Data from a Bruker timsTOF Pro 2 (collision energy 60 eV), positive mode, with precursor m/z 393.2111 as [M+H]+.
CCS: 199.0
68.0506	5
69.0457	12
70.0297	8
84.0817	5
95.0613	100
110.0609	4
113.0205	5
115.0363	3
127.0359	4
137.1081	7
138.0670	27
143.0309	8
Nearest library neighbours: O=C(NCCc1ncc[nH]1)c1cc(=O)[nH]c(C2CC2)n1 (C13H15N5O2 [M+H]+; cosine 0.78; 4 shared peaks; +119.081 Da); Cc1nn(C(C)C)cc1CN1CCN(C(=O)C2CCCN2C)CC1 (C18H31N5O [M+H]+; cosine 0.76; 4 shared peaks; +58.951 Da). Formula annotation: C20H26F2N4O2. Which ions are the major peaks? 143.0309 C7H5F2O+; 127.0359 C7H5F2+; 113.0205 C6H3F2+; 84.0817 C5H10N+; 70.0297 C3H4NO+; 69.0457 C3H5N2+; 68.0506 C4H6N+. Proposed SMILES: CC(NC(=O)N1CCC(Oc2ccc(F)cc2F)CC1)c1cnn(C(C)C)c1.
